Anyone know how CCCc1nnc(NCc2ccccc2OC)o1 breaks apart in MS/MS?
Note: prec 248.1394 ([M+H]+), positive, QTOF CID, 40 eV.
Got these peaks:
peaks = [(91.0552, 100), (93.0710, 6), (121.0658, 21)]
